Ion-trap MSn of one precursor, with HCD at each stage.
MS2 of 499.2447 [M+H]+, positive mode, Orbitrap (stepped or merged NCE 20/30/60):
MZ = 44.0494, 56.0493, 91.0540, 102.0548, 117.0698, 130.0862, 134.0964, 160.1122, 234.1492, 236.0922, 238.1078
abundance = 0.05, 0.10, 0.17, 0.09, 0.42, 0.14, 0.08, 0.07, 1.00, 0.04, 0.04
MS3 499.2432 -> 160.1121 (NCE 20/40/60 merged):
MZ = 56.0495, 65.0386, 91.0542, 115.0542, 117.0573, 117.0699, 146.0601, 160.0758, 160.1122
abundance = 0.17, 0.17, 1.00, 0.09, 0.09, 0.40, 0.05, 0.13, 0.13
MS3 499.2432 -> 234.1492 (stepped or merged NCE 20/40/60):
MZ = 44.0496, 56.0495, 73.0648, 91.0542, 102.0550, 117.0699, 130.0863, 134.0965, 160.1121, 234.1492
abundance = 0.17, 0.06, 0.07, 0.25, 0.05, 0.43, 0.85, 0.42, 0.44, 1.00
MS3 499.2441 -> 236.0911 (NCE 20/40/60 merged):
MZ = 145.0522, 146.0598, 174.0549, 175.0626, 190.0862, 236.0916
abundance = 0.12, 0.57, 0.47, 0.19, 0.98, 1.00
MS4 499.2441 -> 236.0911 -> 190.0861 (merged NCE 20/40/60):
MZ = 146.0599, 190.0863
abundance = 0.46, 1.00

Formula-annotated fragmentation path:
C27H35N2O7+ -(C16H21NO7)-> C11H14N+
C27H35N2O7+ -(C13H15NO5)-> C14H20NO2+
C27H35N2O7+ -(C15H21NO3)-> C12H14NO4+ -(CH2O2)-> C11H12NO2+
Q: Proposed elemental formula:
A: C27H34N2O7
Q: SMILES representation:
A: CCOC(=O)C(CCc1ccccc1)NC(C)C(=O)N1Cc2cc(OC)c(OC)cc2CC1C(=O)O
Q: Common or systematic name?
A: Moexipril
